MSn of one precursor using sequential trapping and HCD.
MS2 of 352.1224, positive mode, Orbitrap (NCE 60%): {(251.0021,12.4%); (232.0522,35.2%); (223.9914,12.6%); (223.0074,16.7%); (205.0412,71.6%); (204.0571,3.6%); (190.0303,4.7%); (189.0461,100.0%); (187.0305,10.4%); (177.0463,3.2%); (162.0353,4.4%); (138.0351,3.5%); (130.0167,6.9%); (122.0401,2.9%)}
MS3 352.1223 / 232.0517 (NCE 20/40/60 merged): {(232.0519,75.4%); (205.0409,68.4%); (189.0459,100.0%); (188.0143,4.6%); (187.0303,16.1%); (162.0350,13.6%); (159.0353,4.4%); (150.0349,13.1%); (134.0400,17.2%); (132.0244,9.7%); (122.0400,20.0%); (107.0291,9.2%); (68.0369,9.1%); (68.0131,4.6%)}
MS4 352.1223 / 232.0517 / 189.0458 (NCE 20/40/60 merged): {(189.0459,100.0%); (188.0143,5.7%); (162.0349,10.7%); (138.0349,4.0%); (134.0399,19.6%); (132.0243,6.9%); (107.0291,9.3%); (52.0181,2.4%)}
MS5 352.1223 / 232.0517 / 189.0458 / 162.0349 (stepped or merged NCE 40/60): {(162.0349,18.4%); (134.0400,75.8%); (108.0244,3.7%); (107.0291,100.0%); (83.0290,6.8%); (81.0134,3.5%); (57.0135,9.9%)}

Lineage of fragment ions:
C17H20ClFN3O2+, minus C6H13Cl gives C11H7FN3O2+, minus CHNO gives C10H6FN2O+, minus CHN gives C9H5FNO+
Adduct: [M+H]+
Formula: C17H19ClFN3O2
Smiles: c1(F)ccc(Oc2cncnc2Cl)c(C(=O)N(C(C)C)C(C)C)c1
